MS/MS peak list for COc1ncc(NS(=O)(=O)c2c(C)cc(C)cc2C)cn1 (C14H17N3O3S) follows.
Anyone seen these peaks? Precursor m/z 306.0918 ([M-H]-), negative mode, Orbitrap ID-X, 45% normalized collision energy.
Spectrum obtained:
[306.0910,11] [C14H16N3O3S-],
[291.0675,21] [C13H13N3O3S-],
[248.0617,4],
[227.1055,28],
[226.0977,11],
[183.0477,100] [C9H11O2S-],
[119.0860,6] [C9H11-],
[63.9619,5] [O2S-]
